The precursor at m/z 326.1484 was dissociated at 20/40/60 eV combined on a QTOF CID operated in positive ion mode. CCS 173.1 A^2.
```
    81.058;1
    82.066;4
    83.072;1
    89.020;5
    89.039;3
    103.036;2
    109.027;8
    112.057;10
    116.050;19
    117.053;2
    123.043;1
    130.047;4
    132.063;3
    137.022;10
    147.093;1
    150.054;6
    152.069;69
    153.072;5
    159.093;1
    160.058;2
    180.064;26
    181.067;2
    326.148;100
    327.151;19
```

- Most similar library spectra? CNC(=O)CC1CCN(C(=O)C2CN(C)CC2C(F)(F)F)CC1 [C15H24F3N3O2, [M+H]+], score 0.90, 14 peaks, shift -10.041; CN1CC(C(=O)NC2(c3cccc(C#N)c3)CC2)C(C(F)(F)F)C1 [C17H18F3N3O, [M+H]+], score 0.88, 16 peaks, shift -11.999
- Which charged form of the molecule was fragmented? [M+H]+
- Top-ranked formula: C16H18F3N3O
- What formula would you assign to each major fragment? 180.064 C7H9F3NO+, 152.069 C6H9F3N+, 150.054 C6H7F3N+, 137.022 C5H4F3O+, 109.027 C4H4F3+
- Functional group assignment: amide; tertiary amine; nitrile; benzene ring; pyrrolidine; trifluoromethyl
- Deduced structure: N(C)(Cc1cccc(C#N)c1)C(=O)C1CN(C)CC1C(F)(F)F
- Compound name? (3S,4S)-N-[(3-cyanophenyl)methyl]-N,1-dimethyl-4-(trifluoromethyl)pyrrolidine-3-carboxamide
